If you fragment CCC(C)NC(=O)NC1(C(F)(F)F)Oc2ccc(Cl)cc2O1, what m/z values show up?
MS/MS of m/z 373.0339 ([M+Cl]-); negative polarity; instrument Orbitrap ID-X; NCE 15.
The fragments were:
142.990 ... 100; 337.057 ... 90 = C13H13ClF3N2O3-; 178.948 ... 15; 219.076 ... 5; 189.066 ... 4
